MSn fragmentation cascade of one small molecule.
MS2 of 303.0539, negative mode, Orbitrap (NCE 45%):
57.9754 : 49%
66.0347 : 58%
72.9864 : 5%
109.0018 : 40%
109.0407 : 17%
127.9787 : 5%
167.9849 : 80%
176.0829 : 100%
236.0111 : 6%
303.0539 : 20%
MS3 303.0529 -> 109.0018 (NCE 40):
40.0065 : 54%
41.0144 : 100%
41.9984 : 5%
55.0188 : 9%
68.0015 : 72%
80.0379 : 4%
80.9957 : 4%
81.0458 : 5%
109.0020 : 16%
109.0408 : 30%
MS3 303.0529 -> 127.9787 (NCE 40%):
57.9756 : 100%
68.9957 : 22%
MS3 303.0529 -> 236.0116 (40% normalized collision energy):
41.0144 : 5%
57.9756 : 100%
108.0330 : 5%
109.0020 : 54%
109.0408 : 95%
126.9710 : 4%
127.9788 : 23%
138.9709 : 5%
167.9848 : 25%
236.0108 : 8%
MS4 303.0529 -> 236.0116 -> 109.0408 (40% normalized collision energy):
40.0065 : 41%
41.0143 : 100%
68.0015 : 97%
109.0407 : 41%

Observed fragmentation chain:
C11H10F3N4OS- -(C4H5N)-> C7H5F3N3OS-
How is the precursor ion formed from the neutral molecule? [M-H]-. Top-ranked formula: C11H11F3N4OS. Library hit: 4-(1H-pyrrol-1-yl)-N-[5-(trifluoromethyl)-1,3,4-thiadiazol-2-yl]butanamide. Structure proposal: O=C(CCCn1cccc1)Nc1nnc(C(F)(F)F)s1.
